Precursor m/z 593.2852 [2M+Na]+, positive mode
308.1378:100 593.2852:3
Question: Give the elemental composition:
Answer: C16H19N3O2
Question: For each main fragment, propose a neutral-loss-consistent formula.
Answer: 308.1378 C16H19N3NaO2+
Question: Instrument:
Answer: Bruker timsTOF Pro 2
Question: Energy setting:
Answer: 20 eV
Question: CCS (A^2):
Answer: 263.5
